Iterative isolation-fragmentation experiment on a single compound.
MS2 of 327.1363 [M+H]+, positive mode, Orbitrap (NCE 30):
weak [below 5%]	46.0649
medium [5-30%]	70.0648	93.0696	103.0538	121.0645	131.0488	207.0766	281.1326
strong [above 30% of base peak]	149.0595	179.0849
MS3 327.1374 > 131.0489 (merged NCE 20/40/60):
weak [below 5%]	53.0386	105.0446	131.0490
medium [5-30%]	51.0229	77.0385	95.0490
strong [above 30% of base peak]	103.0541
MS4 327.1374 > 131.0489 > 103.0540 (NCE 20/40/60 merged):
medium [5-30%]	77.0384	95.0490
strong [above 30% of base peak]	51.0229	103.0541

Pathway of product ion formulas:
C15H23N2O4S+ -(C6H16N2O3S)-> C9H7O+ -(CO)-> C8H7+
- Best-fit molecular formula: C15H22N2O4S
- Assigned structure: CCNS(=O)(=O)C1CCN(C(C(=O)O)c2ccccc2C)C1
